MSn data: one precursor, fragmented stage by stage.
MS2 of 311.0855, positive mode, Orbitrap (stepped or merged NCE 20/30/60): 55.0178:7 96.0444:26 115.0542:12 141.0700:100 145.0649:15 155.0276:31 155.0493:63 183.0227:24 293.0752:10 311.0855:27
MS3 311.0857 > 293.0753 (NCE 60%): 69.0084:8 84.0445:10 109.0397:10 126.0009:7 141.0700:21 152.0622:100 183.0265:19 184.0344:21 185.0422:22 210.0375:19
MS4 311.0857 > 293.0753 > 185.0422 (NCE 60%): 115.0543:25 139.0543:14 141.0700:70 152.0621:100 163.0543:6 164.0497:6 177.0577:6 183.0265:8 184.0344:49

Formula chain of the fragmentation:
C17H15N2O2S+ -(H2O)-> C17H13N2OS+ -(C5H4N2O)-> C12H9S+
What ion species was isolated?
[M+H]+
Empirical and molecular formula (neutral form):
C17H14N2O2S
Which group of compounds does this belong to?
Benzenoids > Naphthalenes
Suggested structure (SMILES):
Cc1cc(=O)nc(SCC(=O)c2cccc3ccccc23)[nH]1
